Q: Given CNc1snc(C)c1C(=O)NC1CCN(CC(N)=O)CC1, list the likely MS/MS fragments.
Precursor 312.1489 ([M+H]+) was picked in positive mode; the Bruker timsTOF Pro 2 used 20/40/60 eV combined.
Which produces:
155.0280/100 "C6H7N2OS+"
158.1296/70 "C7H16N3O+"
312.1484/27 "C13H22N5O2S+"
141.1029/21 "C7H13N2O+"
86.0063/18
96.0814/16 "C6H10N+"
82.0289/11 "C4H4NO+"
114.0012/11
184.1081/6 "C8H14N3O2+"
157.0244/5
84.9746/5
84.0815/4 "C5H10N+"
129.0486/4 "C5H9N2S+"
74.0061/4
87.0554/4 "C3H7N2O+"
CCS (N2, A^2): 174.2
